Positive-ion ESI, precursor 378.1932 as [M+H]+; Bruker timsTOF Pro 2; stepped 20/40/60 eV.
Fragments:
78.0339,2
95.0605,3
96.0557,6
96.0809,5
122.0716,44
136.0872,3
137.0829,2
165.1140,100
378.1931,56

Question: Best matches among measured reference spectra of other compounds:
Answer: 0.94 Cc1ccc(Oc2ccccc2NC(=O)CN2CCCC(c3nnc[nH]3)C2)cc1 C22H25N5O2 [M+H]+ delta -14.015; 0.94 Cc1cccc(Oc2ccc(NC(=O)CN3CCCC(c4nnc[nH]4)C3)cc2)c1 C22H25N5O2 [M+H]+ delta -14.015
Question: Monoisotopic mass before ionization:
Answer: 377.1852
Question: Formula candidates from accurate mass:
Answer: C10H26ClF2N9O2 (-1.8 ppm), C21H23N5O2 (+2.0 ppm), C19H22F3N5 (+8.5 ppm); 60 CHNOPSFCl formulas within 10 ppm
Question: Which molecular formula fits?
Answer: C21H23N5O2
Question: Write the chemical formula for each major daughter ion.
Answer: 165.1140 C8H13N4+; 122.0716 C6H8N3+; 96.0557 C4H6N3+
Question: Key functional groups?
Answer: amide, tertiary amine, benzene ring, piperidine
Question: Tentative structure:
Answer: O=C(CN1CCCC(c2nnc[nH]2)C1)Nc1ccccc1Oc1ccccc1
